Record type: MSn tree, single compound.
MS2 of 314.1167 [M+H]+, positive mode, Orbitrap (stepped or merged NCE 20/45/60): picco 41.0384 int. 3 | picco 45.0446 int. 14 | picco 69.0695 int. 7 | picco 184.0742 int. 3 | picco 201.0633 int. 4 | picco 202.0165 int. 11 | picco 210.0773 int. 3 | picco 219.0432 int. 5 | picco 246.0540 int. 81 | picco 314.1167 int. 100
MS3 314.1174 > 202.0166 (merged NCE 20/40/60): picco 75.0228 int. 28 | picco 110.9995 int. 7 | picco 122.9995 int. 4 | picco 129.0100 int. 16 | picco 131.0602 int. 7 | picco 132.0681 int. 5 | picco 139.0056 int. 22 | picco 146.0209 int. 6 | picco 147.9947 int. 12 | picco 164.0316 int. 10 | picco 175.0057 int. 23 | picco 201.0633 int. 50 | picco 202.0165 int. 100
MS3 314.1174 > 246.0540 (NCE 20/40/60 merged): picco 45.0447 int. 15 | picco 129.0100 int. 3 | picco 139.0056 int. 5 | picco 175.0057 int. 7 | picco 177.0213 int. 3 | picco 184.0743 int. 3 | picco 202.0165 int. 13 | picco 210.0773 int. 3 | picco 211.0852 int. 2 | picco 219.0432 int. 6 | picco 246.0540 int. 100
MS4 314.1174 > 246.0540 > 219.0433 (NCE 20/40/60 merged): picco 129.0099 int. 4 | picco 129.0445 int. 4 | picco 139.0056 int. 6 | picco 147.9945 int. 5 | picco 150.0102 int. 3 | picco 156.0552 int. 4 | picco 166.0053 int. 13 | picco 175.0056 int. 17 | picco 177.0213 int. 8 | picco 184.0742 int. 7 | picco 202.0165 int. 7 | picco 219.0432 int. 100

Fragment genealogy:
C16H17ClN5+ -(C5H8)-> C11H9ClN5+ -(CHN)-> C10H8ClN4+
{"formula": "C16H16ClN5", "smiles": "Clc1ccccc1-n1ncc2c(NC3CCCC3)ncnc21", "name": "1-(2-chlorophenyl)-N-cyclopentyl-1H-pyrazolo[3,4-d]pyrimidin-4-amine"}
